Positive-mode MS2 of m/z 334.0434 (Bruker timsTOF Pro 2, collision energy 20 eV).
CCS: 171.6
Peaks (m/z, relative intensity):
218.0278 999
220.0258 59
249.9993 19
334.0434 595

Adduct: [M+H]+
Formula: C13H11N5O2S2
Smiles: [nH]1c(N)nnc1SCc1csc(-c2ccc3c(c2)OCO3)n1
